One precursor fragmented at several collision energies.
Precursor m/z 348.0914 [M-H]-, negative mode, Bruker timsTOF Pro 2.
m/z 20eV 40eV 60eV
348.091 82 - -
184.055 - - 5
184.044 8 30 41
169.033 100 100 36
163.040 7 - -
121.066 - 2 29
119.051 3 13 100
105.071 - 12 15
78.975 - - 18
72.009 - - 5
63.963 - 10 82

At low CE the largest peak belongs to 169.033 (C8H9O2S-); by high CE, 119.051 (C8H7O-) is largest.
What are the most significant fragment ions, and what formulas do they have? 184.044 C8H10NO2S-, 169.033 C8H9O2S-, 121.066 C8H9O-, 119.051 C8H7O-, 105.071 C8H9-, 78.975 HNO2S-, 63.963 O2S-. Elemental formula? C17H19NO5S. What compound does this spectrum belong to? (2S)-2-(2-ethylbenzenesulfonamido)-3-(4-hydroxyphenyl)propanoic acid. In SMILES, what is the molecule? CCc1ccccc1S(=O)(=O)NC(Cc1ccc(O)cc1)C(=O)O.
